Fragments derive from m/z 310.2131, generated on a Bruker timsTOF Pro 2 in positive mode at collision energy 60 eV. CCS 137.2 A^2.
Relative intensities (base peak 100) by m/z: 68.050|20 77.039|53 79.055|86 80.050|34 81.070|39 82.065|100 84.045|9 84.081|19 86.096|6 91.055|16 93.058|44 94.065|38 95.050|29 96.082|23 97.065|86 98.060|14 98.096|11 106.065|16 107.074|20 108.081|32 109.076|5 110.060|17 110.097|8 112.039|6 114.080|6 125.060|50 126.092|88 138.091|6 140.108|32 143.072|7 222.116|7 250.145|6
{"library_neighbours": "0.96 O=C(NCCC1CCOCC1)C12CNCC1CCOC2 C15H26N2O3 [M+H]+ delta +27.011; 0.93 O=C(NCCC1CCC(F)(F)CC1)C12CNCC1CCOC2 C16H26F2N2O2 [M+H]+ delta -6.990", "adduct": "[M+H]+", "neutral_mass": "309.2052", "candidate_formulas": "C16H27N3O3 (+1.9 ppm), C14H29F2N3S (+2.6 ppm), C11H25F2N7O (-9.8 ppm); 15 CHNOPSFCl formulas within 10 ppm", "formula": "C16H27N3O3", "smiles": "CC1(C)CN(C(=O)C23CNCC2CCOC3)CC2(CNC2)O1", "name": "rac-8-[(3aR,7aR)-octahydropyrano[3,4-c]pyrrole-3a-carbonyl]-6,6-dimethyl-5-oxa-2,8-diazaspiro[3.5]nonane"}
